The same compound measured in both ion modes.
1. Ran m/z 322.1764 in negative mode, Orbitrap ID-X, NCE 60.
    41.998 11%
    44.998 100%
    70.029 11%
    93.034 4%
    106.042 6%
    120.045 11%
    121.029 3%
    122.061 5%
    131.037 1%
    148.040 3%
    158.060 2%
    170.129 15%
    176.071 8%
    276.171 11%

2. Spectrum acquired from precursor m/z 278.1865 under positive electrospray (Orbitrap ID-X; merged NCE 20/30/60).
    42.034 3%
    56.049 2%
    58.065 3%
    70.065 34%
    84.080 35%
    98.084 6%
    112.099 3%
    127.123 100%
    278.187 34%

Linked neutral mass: 277.1782 from 322.1764 as [M+HCOO]-; 277.1792 from 278.1865 as [M+H]+
Formula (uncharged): C15H23N3O2
Assign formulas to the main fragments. from the [M+H]+ precursor, 127.123 C7H15N2+, 112.099 C6H12N2+, 98.084 C5H10N2+, 84.080 C5H10N+, 70.065 C4H8N+
Assigned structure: CC(C(=O)NCc1cccc(O)c1)N1CCN(C)CC1
